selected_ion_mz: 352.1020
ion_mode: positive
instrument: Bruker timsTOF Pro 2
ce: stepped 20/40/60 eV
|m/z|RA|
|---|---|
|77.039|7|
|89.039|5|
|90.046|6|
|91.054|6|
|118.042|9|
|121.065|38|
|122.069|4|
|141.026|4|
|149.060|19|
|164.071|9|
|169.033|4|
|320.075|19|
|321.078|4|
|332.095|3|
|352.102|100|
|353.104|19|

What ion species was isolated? [M+H]+
Neutral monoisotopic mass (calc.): 351.0943
Ion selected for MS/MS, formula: C15H13F3N5O2+
Annotate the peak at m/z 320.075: C14H9F3N5O+
What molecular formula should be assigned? C15H12F3N5O2
Structure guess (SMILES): COC(=O)c1ccc(CNc2ccc3nnc(C(F)(F)F)n3n2)cc1
